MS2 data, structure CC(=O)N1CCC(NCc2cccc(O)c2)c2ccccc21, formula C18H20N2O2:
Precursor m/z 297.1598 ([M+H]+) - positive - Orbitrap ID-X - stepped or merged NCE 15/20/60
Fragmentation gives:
174.091 100 C11H12NO+
156.081 3 C11H10N+
133.064 2 C9H9O+
132.081 68 C9H10N+
130.065 8 C9H8N+
117.057 11 C8H7N+
115.054 6 C9H7+
105.070 3 C8H9+
43.018 2 C2H3O+
